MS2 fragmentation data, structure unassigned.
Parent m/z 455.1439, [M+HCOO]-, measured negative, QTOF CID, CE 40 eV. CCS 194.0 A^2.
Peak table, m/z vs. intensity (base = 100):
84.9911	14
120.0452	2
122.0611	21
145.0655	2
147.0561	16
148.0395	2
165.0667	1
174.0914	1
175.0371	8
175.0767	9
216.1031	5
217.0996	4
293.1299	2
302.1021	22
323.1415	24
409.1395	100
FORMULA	C20H21F3N2O4
SMILES	O=C(CCc1ccc(=O)[nH]c1)NC1(c2cccc(OC(F)(F)F)c2)CCOCC1
NAME	3-(6-oxo-1,6-dihydropyridin-3-yl)-N-{4-[3-(trifluoromethoxy)phenyl]oxan-4-yl}propanamide
